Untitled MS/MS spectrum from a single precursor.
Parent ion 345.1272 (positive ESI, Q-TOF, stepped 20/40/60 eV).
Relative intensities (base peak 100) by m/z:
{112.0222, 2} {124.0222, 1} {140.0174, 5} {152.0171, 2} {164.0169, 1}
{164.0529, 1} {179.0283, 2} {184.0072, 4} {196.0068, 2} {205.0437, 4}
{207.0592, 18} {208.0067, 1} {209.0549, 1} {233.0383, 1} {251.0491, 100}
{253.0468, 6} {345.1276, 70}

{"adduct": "[M+H]+", "neutral_mass": "344.1195", "precursor_ion": "C18H21N2O3S+", "formula": "C18H20N2O3S", "groups": "ester; thiophene; pyrimidine", "smiles": "Cc1c(C(=O)OCC2CC=CCC2)sc2nc3n(c(=O)c12)CCC3"}
